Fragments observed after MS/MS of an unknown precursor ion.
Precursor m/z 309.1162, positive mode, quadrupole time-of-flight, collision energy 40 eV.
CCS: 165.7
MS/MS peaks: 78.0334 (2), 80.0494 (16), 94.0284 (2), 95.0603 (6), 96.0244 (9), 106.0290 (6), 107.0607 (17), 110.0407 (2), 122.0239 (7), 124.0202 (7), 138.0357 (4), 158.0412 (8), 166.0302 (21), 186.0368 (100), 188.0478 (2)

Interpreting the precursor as [M+H]+ gives M = 309.1162 - 1.0073, i.e. 308.1089 Da.
Of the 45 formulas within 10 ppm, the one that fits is C14H14F2N4O2 (+1.4 ppm, RDBE 9).
Explained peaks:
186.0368 C8H6F2NO2+, loss of C6H9N3
166.0302 C8H5FNO2+, loss of C6H10FN3
158.0412 C7H6F2NO+, loss of C7H9N3O
122.0239 C6H4NO2+, loss of C8H11F2N3
107.0607 C6H7N2+, loss of C8H8F2N2O2
106.0290 C6H4NO+, loss of C8H11F2N3O
95.0603 C5H7N2+, loss of C9H8F2N2O2
80.0494 C5H6N+, loss of C9H9F2N3O2
Bond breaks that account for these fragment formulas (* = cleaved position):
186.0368 *C(=O)c1cccnc1OCC(F)F
158.0412 *c1cccnc1OCC(F)F
122.0239 *Oc1ncccc1C(*)=O
107.0607 *CCc1[nH]ncc1C*
Structure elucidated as O=C(c1cccnc1OCC(F)F)N1CCc2[nH]ncc2C1; its formula is C14H14F2N4O2.
Isomers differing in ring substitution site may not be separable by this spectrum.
